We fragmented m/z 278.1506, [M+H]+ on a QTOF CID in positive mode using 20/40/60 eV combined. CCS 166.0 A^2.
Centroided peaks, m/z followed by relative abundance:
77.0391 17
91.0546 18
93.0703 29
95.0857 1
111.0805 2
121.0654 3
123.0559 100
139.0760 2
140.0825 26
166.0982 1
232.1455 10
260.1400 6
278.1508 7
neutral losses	H2O (water) to 260.1400, CH2O2 (formic acid (or H2O + CO)) to 232.1455
formula	C14H19N3O3
smiles	Cc1n[nH]c(C(=O)NC2CC3CC(C(=O)O)CC32)c1C
